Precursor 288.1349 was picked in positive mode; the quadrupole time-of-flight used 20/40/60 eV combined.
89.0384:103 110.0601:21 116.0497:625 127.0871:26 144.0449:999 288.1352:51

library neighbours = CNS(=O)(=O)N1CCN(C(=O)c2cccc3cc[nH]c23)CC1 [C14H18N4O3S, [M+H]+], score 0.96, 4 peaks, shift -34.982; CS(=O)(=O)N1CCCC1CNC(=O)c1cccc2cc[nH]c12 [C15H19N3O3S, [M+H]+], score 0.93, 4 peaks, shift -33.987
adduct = [M+H]+
candidate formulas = C9H23Cl2N5O (-1.2 ppm), C15H17N3O3 (+2.2 ppm), C8H14FN9O2 (+7.6 ppm); 28 CHNOPSFCl formulas within 10 ppm
formula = C15H17N3O3
smiles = NC(=O)C1(O)CCN(C(=O)c2cccc3cc[nH]c23)CC1
